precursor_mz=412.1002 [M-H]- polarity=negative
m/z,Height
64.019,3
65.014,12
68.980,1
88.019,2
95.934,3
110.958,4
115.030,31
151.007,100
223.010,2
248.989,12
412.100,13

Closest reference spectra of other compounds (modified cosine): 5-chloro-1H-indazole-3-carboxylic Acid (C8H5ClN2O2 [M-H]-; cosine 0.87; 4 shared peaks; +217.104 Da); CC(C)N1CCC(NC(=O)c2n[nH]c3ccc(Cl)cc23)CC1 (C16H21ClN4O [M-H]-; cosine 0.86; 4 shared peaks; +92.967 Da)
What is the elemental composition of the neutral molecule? C20H20ClN5OS
Compute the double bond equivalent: 13
Notes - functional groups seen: amide; aniline nitrogen; benzene ring; pyridine; piperazine; thiazole; aryl chloride
Structure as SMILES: c1(Nc2nc(CC(=O)N3CCN(c4ccccn4)CC3)cs2)cccc(Cl)c1
Instrument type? Orbitrap ID-X, MSn scans merged into one pseudo-MS2
Collision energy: NCE 20/40/45/60 merged
